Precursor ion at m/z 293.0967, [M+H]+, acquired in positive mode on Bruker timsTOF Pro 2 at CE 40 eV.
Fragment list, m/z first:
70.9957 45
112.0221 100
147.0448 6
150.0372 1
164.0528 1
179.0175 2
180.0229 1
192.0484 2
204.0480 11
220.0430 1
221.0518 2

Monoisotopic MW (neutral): 292.0882
PRECURSOR_FORMULA: C14H17N2O3S+
Fragment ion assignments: 204.0480 C11H10NOS+; 147.0448 C9H7O2+; 112.0221 C5H6NS+
State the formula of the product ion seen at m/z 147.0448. C9H7O2+
Determine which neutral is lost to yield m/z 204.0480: C3H7NO2
What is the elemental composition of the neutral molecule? C14H16N2O3S
In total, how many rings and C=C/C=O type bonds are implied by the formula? 8
Substructures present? amide; benzene ring; thiazole
Putative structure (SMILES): Cc1nc(COc2ccc(OC(C)C(N)=O)cc2)cs1
